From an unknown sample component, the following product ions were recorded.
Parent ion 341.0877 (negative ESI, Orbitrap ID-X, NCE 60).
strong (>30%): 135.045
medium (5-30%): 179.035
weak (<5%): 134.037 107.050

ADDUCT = [M-H]-
NEUTRAL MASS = 342.0951
PRECURSOR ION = C15H17O9-
FRAGMENTS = 179.035 C9H7O4-; 135.045 C8H7O2-; 134.037 C8H6O2-
NEUTRAL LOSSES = C6H10O5 (an anhydrohexose) to 179.035
DIAGNOSTIC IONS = 179.035 = caffeate
FORMULA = C15H18O9
RDBE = 7
CLASS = Carbohydrates and carbohydrate conjugates
GROUPS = carboxylic acid, phenol, alcohol, glycoside, benzene ring
NAME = Caffeic acid 3-glucoside
SMILES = O=C(O)C=Cc1ccc(O)c(OC2OC(CO)C(O)C(O)C2O)c1
